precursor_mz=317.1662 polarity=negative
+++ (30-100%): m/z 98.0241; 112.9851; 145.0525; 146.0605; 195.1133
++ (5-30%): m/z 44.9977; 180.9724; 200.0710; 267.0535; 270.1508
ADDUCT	[M-H]-
CANDIDATE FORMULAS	C13H24ClFN6 (-0.1 ppm), C21H22N2O (+0.8 ppm), C18H23FN2O2 (-2.8 ppm), C13H26N4O3S (+2.9 ppm), C9H25F2N6O2P (-3.1 ppm); 14 CHNOPSFCl formulas within 5 ppm
FORMULA	C18H23FN2O2
PRECURSOR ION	C18H22FN2O2-
SMILES	Cc1cccc(F)c1CNC(=O)C1CC(=O)N(C2CCCC2)C1
INSTRUMENT	Orbitrap ID-X
COLLISION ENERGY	30% (normalized)
